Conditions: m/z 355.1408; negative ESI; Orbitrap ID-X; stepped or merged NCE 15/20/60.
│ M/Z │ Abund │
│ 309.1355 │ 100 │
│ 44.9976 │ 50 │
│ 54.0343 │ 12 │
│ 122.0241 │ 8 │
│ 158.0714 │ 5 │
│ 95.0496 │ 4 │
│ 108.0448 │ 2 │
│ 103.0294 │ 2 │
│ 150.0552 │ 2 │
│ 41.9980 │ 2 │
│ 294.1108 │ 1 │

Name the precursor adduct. [M+HCOO]-. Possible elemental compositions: C17H26OS2 (+0.3 ppm), C13H23FO7 (-0.6 ppm), C17H18N4O2 (-1.2 ppm), C8H20FN8O2P (-1.6 ppm), C14H24F2O3S (+3.8 ppm); 18 CHNOPSFCl formulas within 5 ppm. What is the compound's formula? C17H18N4O2. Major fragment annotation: 309.1355 C17H17N4O2-; 122.0241 C6H4NO2-; 95.0496 C6H7O-. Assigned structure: Cc1cc(C(=O)NCc2cc(-c3ccncc3)nn2C)c(C)o1.
